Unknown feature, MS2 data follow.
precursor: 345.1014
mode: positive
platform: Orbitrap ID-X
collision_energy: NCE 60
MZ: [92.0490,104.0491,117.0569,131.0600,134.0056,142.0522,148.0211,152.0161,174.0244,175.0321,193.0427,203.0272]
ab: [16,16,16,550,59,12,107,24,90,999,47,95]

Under [M+H]+, neutral M equals 345.1014 - 1.0073 = 344.0941 Da.
Tolerance 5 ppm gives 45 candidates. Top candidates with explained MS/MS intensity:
C16H16N4O3S -0.5 ppm, 100%
C11H17ClN8OS +1.9 ppm, 100%
C10H17N8O2PS +2.5 ppm, 100%
Rather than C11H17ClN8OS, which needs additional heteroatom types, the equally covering C16H16N4O3S is selected (-0.5 ppm, RDBE 11).
Going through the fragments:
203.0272 C10H7N2OS+, loss of C6H10N2O2
175.0321 C9H7N2S+, loss of C7H10N2O3
174.0244 C9H6N2S+, loss of C7H11N2O3
131.0600 C8H7N2+, loss of C8H10N2O3S
Proposed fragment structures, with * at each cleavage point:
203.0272 *C(=O)c1cccc(Nc2nccs2)c1
175.0321 *c1cccc(Nc2nccs2)c1
174.0244 *c1cccc(Nc2nccs2)c1
What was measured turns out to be CCN(C(=O)c1cccc(Nc2nccs2)c1)C1CC(=O)NC1=O, i.e. C16H16N4O3S.
